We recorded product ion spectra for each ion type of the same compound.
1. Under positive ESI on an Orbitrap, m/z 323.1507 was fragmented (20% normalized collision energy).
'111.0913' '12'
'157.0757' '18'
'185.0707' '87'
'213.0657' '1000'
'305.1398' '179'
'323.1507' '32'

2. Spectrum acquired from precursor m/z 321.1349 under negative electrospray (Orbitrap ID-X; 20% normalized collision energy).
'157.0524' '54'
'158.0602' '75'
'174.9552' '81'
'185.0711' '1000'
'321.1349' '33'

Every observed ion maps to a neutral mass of 322.1434 from 323.1507 as [M+H]+; 322.1422 from 321.1349 as [M-H]-.
1. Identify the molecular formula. C18H18N4O2
2. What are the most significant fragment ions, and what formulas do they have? from the [M+H]+ precursor, 305.1398 C18H17N4O+, 213.0657 C12H9N2O2+, 185.0707 C11H9N2O+
3. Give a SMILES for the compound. O=C(Cn1cc(-c2ccccc2)ncc1=O)NCCn1cccc1
